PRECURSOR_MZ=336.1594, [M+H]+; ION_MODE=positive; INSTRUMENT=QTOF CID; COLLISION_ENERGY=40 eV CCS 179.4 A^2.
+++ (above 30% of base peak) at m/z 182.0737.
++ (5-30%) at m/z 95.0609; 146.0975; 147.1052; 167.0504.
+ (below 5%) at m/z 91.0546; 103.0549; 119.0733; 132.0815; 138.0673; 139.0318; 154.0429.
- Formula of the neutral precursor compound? C16H22ClN5O
- Inferred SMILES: CN(C)CC(NC(=O)NCc1ccnn1C)c1ccc(Cl)cc1
